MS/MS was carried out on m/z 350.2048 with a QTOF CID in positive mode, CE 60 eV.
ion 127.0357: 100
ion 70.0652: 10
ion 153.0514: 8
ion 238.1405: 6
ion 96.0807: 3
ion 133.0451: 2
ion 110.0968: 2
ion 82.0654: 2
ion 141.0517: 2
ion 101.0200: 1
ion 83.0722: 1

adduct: [M+H]+
formula: C19H25F2N3O
fragments: 153.0514 C9H7F2+, 127.0357 C7H5F2+, 70.0652 C4H8N+
groups: tertiary amine; benzene ring; piperidine; aryl fluoride
smiles: CC(C)c1nnc(CN2CCC(CCc3ccc(F)cc3F)CC2)o1
